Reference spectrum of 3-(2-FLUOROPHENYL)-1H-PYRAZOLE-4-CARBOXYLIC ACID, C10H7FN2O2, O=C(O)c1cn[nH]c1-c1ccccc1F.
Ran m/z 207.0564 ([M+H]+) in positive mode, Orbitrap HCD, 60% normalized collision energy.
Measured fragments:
strong (>30%): 89.039 109.045 [C7H6F+] 116.050 133.045 134.040 162.035 189.046 [C10H6FN2O+]
medium (5-30%): 104.049 107.029 114.034 122.040 134.060
